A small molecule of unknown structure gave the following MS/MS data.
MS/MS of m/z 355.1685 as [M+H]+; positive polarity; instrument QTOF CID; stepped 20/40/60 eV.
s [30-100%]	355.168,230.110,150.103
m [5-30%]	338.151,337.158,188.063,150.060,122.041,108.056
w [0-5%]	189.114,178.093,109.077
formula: C18H19FN6O
smiles: c1(N2CCCC(Nc3cnn(-c4ccccc4F)c3)C2=O)cnn(C)c1
